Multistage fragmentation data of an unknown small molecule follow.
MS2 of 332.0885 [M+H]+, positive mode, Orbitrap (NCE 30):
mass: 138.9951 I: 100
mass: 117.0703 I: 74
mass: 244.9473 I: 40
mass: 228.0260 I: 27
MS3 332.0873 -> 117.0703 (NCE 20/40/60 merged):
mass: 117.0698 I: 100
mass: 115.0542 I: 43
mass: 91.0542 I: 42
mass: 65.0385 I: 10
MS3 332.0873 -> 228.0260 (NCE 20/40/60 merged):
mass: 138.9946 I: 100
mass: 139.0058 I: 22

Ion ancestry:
C18H19ClNOS+ -(C9H10ClNOS)-> C9H9+
C18H19ClNOS+ -(C8H8)-> C10H11ClNOS+
Q: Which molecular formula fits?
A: C18H18ClNOS
Q: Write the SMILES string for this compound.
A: O=C(c1ccccc1Cl)N1CCSC(c2ccccc2)CC1
